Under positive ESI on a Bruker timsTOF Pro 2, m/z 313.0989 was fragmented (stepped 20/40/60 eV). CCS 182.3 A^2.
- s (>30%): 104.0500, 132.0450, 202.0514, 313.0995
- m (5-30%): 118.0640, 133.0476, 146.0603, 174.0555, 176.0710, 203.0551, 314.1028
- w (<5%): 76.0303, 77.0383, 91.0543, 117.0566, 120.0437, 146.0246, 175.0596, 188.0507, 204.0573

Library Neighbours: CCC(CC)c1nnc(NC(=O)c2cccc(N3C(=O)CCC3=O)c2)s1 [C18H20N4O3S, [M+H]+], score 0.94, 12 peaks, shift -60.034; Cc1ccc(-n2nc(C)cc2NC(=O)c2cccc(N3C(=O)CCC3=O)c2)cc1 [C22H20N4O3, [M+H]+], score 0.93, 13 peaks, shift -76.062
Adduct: [M+H-CH3OH]+
Candidate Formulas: C10H19ClF2N6O3 (+0.9 ppm), C18H17FN2O4 (+1.8 ppm), C17H22ClFO4 (-3.6 ppm), C16H25O4PS (-9.5 ppm); 82 CHNOPSFCl formulas within 10 ppm
Formula: C18H17FN2O4
Fragments: 202.0514 C11H8NO3+, 174.0555 C10H8NO2+, 104.0500 C7H6N+
Groups: ester; amide; methoxy; benzene ring; aryl fluoride
Smiles: COC(=O)CCC(=O)Nc1cccc(C(=O)Nc2cccc(F)c2)c1
